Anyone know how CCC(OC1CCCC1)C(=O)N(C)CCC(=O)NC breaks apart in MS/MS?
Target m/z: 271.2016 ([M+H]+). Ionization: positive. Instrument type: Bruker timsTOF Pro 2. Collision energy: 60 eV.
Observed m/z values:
strong (>30%): 74.0608 [C3H8NO+] 86.0600 [C4H8NO+]
medium (5-30%): 67.0533 [C5H7+] 69.0327 [C4H5O+] 69.0706 [C5H9+] 84.0827 [C5H10N+] 157.0862 [C8H13O3+] 181.0706
weak (<5%): 168.0688
CCS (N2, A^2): 164.2
